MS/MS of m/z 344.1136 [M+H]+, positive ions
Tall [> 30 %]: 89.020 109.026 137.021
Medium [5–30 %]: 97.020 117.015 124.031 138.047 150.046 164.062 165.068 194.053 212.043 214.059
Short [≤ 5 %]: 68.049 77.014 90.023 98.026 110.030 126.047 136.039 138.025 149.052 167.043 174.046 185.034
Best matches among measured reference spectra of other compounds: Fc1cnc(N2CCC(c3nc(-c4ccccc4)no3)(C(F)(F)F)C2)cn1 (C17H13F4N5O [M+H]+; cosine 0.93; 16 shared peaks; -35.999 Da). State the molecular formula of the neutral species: C14H13F4N5O. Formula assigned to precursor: C14H14F4N5O+. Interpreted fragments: 194.053 C9H6F2N3+, 164.062 C8H7FN3+, 150.046 C7H5FN3+, 138.047 C6H5FN3+, 124.031 C5H3FN3+, 109.026 C4H4F3+, 97.020 C4H2FN2+, 89.020 C4H3F2+. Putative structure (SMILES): Fc1cnc(N2CCC(c3nc(C4CC4)no3)(C(F)(F)F)C2)cn1. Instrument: Bruker timsTOF Pro 2. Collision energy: 60 eV. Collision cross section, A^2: 172.2.
